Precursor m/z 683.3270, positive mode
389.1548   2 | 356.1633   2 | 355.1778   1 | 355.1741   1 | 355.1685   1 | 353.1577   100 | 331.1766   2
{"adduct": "[2M+Na]+", "neutral_mass": "330.1692", "formula": "C17H22N4O3", "precursor_ion": "C34H44N8NaO6+", "fragments": "353.1577 C17H22N4NaO3+", "instrument": "Bruker timsTOF Pro 2", "collision_energy": "40 eV", "ccs": "263.0"}
